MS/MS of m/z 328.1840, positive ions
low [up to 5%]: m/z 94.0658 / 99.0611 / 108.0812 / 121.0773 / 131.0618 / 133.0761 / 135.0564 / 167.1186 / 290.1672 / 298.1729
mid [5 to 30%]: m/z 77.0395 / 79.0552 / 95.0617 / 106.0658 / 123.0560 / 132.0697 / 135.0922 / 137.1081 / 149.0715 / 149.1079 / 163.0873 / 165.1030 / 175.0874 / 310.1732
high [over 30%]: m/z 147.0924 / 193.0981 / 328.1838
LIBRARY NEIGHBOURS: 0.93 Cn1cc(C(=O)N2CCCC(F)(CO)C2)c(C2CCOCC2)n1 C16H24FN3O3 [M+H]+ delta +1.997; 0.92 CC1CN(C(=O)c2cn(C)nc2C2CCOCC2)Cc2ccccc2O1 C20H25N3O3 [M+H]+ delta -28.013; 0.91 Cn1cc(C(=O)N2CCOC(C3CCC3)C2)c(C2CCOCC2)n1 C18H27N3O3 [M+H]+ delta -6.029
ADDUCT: [M+H]+
FORMULA: C16H23F2N3O2
PRECURSOR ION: C16H24F2N3O2+
GROUPS: amide, pyrazole
SMILES: Cn1cc(C(=O)NCC2CCC(F)(F)C2)c(C2CCOCC2)n1
INSTRUMENT: Bruker timsTOF Pro 2
COLLISION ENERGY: stepped 20/40/60 eV
